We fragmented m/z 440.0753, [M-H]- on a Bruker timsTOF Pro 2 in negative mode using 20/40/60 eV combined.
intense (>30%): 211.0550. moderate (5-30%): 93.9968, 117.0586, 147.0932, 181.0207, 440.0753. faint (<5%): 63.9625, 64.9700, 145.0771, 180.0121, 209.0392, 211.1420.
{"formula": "C21H19N3O4S2", "smiles": "CNS(=O)(=O)c1ccc2c(c1)N(C(=O)c1ccccc1NC(=O)c1cccs1)CC2", "name": "N-{2-[6-(methylsulfamoyl)-2,3-dihydro-1H-indole-1-carbonyl]phenyl}thiophene-2-carboxamide"}
